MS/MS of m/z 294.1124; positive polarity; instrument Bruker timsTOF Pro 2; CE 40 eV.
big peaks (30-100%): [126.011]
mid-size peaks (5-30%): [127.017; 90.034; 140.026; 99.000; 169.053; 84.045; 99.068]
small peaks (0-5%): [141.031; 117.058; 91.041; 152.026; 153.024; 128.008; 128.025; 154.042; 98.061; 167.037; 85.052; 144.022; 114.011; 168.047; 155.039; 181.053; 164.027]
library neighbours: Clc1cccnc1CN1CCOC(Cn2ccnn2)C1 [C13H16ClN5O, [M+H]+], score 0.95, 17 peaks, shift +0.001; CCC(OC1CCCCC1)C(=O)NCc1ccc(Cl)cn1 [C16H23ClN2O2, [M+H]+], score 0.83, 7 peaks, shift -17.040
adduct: [M+H]+
neutral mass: 293.1043
formula: C13H16ClN5O
smiles: Clc1ccc(CN2CCOC(Cn3ccnn3)C2)nc1
name: 4-[(5-chloropyridin-2-yl)methyl]-2-[(1H-1,2,3-triazol-1-yl)methyl]morpholine
